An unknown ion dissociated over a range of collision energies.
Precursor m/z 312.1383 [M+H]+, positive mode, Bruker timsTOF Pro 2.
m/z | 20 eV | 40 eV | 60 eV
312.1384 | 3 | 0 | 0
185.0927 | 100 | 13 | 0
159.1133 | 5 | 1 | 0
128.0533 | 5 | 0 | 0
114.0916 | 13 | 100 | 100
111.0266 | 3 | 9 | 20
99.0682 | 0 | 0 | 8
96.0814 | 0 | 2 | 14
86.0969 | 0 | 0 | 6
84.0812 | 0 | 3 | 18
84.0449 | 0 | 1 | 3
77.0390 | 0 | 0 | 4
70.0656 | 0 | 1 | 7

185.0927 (C8H13N2O3+) dominates at low energy and 114.0916 (C6H12NO+) at high energy.
Fragments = 185.0927 C8H13N2O3+, 114.0916 C6H12NO+, 111.0266 C6H7S+, 96.0814 C6H10N+, 84.0812 C5H10N+
Formula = C14H21N3O3S
Name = 1-[2-(2-methylmorpholin-4-yl)acetyl]-3-[2-(thiophen-2-yl)ethyl]urea
Smiles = CC1CN(CC(=O)NC(=O)NCCc2cccs2)CCO1
